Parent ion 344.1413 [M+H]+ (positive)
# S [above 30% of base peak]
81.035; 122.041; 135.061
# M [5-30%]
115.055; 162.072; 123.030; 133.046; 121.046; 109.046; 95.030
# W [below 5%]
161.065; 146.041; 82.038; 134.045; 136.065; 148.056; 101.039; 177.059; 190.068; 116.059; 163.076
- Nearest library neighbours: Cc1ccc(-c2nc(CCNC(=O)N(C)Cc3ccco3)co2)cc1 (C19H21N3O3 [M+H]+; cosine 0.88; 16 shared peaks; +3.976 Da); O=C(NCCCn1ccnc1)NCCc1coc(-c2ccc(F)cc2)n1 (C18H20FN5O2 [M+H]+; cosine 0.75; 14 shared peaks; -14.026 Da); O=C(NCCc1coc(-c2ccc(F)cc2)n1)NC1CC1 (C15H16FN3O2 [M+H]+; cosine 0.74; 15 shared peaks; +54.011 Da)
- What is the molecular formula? C18H18FN3O3
- Diagnostic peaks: 109.046 = fluorobenzyl
- Annotation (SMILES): c1cc(F)ccc1-c1nc(CCNC(=O)N(C)Cc2ccco2)co1
- Instrument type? Bruker timsTOF Pro 2
- CE: 60 eV
- Collision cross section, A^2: 177.6
